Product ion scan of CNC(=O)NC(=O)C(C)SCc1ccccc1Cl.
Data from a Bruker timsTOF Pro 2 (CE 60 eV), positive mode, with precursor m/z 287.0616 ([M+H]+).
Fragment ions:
- 125.0162 : 100
- 89.0395 : 22
- 99.0005 : 14
- 90.0468 : 8
